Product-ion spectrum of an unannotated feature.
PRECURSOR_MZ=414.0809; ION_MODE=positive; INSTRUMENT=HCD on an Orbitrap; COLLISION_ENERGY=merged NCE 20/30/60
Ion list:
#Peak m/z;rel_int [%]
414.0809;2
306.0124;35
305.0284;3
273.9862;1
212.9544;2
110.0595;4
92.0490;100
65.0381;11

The [M+H]+ assignment implies a neutral mass of 414.0809 - 1.0073 = 413.0736 Da.
Elemental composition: C20H20BrN3O2, -0.6 ppm, RDBE 12.
Reading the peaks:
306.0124 C14H13BrNO2+, loss of C6H8N2
110.0595 C6H8NO+, loss of C14H13BrN2O
92.0490 C6H6N+, loss of C14H15BrN2O2
Candidate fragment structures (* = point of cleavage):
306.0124 *Cc1cc(Br)c(OCc2cccnc2)c(OC)c1
110.0595 *OCc1cccnc1
Everything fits c1c(CNCc2ccccn2)cc(Br)c(OCc2cccnc2)c1OC, a C20H20BrN3O2 molecule.
